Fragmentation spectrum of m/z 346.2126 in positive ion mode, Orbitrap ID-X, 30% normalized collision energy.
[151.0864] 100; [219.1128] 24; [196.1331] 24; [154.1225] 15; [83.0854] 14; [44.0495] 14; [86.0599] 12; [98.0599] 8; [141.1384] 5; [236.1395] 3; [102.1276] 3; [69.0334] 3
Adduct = [M+H]+
Formula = C19H27N3O3
Fragments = 219.1128 C12H15N2O2+; 196.1331 C11H18NO2+; 151.0864 C8H11N2O+
Smiles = Cc1cnc2c(c1)N(C(=O)CC(C)NC(=O)C1CCCCC1)CCO2
